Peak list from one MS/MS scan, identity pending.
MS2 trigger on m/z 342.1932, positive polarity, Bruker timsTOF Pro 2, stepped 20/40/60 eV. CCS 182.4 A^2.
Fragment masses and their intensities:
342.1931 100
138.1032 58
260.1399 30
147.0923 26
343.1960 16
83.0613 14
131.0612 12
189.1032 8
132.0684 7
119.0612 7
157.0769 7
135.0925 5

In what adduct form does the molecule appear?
[M+H]+
Identify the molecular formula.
C18H23N5O2
What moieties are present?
amide, lactam, secondary amine, benzene ring, pyrazole
Known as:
4-methyl-5-(2-{[2-(4-methyl-1H-pyrazol-1-yl)ethyl]amino}acetyl)-2,3,4,5-tetrahydro-1H-1,5-benzodiazepin-2-one
Proposed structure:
Cc1cnn(CCNCC(=O)N2c3ccccc3NC(=O)CC2C)c1
